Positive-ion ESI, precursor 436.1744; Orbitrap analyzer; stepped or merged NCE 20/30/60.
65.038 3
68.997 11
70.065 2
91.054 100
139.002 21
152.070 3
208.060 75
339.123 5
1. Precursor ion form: [M+H]+
2. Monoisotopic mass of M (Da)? 435.1682
3. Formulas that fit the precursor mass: C18H34Cl2F2NO2P (-0.2 ppm), C15H31F2N3O5S2 (-0.5 ppm), C17H35ClFNO4S2 (-2.0 ppm), C25H25NO6 (-2.4 ppm); 82 CHNOPSFCl formulas within 5 ppm
4. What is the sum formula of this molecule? C25H25NO6
5. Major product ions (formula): 208.060 C10H10NO4+, 139.002 C6H3O4+, 91.054 C7H7+
6. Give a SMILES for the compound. COc1ccc(C2CCCN2C(=O)c2cc(=O)c(OCc3ccccc3)co2)c(OC)c1
